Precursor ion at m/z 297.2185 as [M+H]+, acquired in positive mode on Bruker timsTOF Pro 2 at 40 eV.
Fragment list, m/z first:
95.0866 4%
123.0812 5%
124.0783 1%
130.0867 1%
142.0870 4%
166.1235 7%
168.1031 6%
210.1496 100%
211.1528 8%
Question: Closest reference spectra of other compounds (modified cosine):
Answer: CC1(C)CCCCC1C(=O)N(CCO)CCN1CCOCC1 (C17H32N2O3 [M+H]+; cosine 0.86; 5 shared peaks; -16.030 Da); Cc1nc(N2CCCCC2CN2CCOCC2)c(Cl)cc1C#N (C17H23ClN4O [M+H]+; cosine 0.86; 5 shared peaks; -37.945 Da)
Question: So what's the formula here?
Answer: C16H28N2O3
Question: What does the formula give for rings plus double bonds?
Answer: 4
Question: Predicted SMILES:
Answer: O=C(C1C2CCCCC21)N(CCO)CCN1CCOCC1
